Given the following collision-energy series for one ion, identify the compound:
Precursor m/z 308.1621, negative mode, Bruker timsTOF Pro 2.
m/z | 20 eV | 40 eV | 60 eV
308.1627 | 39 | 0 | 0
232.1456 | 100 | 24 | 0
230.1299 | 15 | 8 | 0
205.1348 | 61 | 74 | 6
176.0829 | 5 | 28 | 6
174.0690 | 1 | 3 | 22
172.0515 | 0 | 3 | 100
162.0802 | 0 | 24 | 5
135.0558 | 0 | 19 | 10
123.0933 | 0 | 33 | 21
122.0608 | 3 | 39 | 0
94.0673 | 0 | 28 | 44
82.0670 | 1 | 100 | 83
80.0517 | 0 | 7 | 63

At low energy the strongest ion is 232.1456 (C13H18N3O-), but at high energy 172.0515 (C9H6N3O-) outgrows it.
{"adduct": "[M-H]-", "formula": "C15H23N3O4", "smiles": "c1nn(CC(C)C)cc1C(=O)N1CCCC1(COC)C(=O)O"}
